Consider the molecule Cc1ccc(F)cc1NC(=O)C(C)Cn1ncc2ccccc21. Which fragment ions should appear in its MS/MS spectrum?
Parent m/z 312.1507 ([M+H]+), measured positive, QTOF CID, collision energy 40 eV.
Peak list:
# LARGE [>30%]
131.0610
# MEDIUM [5-30%]
69.0344 [C4H5O+], 103.0549, 166.1032 [C10H13FN+], 176.0876 [C11H11FN+], 194.0982 [C11H13FNO+]
# SMALL [<5%]
187.0870 [C11H11N2O+]
